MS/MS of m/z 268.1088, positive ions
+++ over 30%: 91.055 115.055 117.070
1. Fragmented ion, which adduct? [M+H]+
2. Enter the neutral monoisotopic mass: 267.1008
3. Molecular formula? C15H13N3O2
4. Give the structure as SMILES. Cc1ocnc1-c1noc(C2(c3ccccc3)CC2)n1
5. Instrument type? Bruker timsTOF Pro 2
6. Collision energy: 40 eV
7. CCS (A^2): 158.8
